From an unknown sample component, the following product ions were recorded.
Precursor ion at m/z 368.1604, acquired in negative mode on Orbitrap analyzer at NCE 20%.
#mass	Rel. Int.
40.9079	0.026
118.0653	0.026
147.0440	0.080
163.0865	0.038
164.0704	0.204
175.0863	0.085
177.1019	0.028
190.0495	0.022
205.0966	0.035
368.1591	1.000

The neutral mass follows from [M-H]- as 368.1604 + 1.0073 = 369.1677 Da.
Mass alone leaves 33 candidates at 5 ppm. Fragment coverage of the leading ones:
C14H24N7O3P -0.4 ppm, 95%
C13H20FN9O3 +1.0 ppm, 95%
C20H23N3O4 -3.2 ppm, 95%
Candidate C20H23N3O4 preferred (-3.2 ppm, RDBE 11); candidates such as C14H24N7O3P achieve the same coverage only with more heteroatom kinds.
Key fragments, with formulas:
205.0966 C11H13N2O2-, loss of C9H9NO2
175.0863 C10H11N2O-, loss of C10H11NO3
164.0704 C9H10NO2-, loss of C11H12N2O2
163.0865 C9H11N2O-, loss of C11H11NO3
Fragment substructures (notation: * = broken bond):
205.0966 *C(=O)Cn1nc2c(cc1=O)CCCCC2
175.0863 *Cn1nc2c(cc1=O)CCCCC2
164.0704 *NC(Cc1ccccc1)C(=O)O
163.0865 *n1nc2c(cc1=O)CCCCC2
Everything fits O=C(Cn1nc2c(cc1=O)CCCCC2)NC(Cc1ccccc1)C(=O)O, a C20H23N3O4 molecule.
